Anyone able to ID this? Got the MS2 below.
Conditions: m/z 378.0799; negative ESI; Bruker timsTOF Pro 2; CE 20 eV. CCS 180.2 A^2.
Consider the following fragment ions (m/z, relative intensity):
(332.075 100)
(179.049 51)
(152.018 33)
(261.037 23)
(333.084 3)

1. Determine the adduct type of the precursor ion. [M+HCOO]-
2. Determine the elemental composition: C12H19N3O4S2
3. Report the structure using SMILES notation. CC(=O)NCc1ccc(S(=O)(=O)N(C)CC(=O)N(C)C)s1
